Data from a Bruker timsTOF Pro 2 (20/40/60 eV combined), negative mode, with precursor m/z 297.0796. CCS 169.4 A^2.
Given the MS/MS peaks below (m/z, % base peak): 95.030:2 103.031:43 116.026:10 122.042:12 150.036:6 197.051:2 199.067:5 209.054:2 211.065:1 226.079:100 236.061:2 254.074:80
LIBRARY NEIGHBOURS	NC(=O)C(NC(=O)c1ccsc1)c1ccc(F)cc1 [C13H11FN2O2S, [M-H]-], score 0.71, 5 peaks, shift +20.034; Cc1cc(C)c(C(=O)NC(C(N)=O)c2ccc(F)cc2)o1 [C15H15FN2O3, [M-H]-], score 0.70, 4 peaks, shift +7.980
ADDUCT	[M-H]-
CANDIDATE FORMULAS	C7H13ClF2N8O (0.0 ppm), C15H11FN4O2 (+0.9 ppm), C7H15F5N4OS (-6.0 ppm), C10H14N6O3S (+6.9 ppm), C13H10F4N4 (+9.1 ppm); 46 CHNOPSFCl formulas within 10 ppm
FORMULA	C15H11FN4O2
FRAGMENTS	254.074 C14H9FN3O-, 226.079 C13H9FN3-, 199.067 C12H8FN2-, 150.036 C8H5FNO-, 122.042 C7H5FN-
NEUTRAL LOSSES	CHNO (isocyanic acid) to 254.074
SMILES	N#Cc1ccc(C(=O)NC(C(N)=O)c2ccc(F)cc2)nc1
